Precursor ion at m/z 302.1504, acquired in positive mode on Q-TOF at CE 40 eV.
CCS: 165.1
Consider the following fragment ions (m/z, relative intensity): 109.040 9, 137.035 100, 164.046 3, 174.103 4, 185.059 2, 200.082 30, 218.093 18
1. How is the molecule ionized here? [M+H]+
2. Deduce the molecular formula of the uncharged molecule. C16H19N3O3
3. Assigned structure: Cn1ncc(C(=O)O)c1C(=O)N1CC2C3C=CC(C3)C2(C)C1
